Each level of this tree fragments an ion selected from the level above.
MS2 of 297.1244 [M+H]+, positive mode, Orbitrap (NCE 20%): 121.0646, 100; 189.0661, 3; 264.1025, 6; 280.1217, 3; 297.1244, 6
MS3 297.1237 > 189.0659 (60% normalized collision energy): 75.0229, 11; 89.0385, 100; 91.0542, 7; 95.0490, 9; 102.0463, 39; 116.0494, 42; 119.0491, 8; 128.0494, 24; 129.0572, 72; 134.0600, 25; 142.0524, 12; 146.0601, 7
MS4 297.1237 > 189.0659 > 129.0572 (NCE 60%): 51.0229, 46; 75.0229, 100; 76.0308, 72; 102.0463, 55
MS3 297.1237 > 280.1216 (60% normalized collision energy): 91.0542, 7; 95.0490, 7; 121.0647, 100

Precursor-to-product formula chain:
C17H17N2O3+ -(C7H8O)-> C10H9N2O2+ -(CH2NO2)-> C9H7N+
C17H17N2O3+ -(HO)-> C17H16N2O2+
Q: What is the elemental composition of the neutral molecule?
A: C17H16N2O3
Q: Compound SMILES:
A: COc1ccc(Cn2ccc3ccc(C(=O)NO)cc32)cc1
